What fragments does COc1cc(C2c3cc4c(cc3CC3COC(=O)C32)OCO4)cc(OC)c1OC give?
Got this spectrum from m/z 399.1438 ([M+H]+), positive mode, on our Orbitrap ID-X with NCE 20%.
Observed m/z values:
30-100%: 231.0654
5-30%: 157.0649, 187.0755
0-5%: 129.0698, 173.0599, 185.0598, 213.0548
